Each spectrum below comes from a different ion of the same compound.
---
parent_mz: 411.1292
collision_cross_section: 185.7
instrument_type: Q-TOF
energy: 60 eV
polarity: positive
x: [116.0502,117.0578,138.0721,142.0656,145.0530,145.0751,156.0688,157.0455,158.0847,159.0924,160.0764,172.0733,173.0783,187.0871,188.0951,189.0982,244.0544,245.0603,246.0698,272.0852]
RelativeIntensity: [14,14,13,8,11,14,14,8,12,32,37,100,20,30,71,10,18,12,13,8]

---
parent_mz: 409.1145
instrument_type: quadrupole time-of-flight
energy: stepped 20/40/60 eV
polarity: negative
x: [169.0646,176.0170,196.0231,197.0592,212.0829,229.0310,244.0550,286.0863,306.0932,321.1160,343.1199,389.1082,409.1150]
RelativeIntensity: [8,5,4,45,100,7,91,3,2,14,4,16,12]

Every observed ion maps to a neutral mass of 410.1219 from 411.1292 as [M+H]+; 410.1218 from 409.1145 as [M-H]-.
Give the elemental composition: C21H19FN4O2S
Main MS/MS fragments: from the [M-H]- precursor, 389.1082 C21H17N4O2S-, 244.0550 C12H10N3OS-, 212.0829 C12H10N3O-, 176.0170 C9H6NOS-
Any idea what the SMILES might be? COc1ccc2c(C)cc3nnc(SC(C)C(=O)Nc4ccccc4F)n3c2c1
